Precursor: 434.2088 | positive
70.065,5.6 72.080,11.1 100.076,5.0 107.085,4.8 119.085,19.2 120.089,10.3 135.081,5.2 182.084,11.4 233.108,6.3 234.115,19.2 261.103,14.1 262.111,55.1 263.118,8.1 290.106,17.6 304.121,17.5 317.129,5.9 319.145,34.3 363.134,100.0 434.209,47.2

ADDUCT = [M+H]+
NEUTRAL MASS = 433.2002
CANDIDATE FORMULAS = C25H27N3O4 (+3.2 ppm), C16H37FN3O3PS2 (+4.0 ppm), C14H27N9O7 (-4.2 ppm); 63 CHNOPSFCl formulas within 5 ppm
FORMULA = C25H27N3O4
RDBE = 14
CLASS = Alkaloids and derivatives / Camptothecins
GROUPS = lactone, alcohol, secondary amine, benzene ring, pyridine
SMILES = CCC1(O)C(=O)OCc2c1cc1n(c2=O)Cc2c-1nc1ccccc1c2CCNC(C)C
NAME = Belotecan
INSTRUMENT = Orbitrap ID-X
COLLISION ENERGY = merged NCE 20/30/60
